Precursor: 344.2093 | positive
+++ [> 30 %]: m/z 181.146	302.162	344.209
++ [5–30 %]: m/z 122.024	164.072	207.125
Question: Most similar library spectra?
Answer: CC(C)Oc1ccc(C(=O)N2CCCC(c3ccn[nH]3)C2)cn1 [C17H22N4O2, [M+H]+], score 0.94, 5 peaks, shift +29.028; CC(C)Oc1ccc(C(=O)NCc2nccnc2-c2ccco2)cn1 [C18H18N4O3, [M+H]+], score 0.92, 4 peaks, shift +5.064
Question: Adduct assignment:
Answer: [M+H]+
Question: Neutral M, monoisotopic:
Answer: 343.2008
Question: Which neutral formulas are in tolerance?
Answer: C18H25N5O2 (+3.5 ppm), C10H29N7O4S (+5.4 ppm), C15H26F5N3 (-7.8 ppm), C15H31F2NO3S (+8.0 ppm); 27 CHNOPSFCl formulas within 10 ppm
Question: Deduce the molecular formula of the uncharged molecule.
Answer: C18H25N5O2
Question: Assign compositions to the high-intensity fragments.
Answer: 302.162 C15H20N5O2+; 207.125 C10H15N4O+; 181.146 C9H17N4+; 164.072 C9H10NO2+; 122.024 C6H4NO2+
Question: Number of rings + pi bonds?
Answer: 9
Question: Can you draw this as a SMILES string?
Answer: CCn1cnnc1C1CCN(C(=O)c2ccc(OC(C)C)nc2)CC1
Question: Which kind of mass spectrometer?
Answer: Bruker timsTOF Pro 2
Question: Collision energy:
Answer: 20 eV
Question: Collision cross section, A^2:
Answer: 189.7
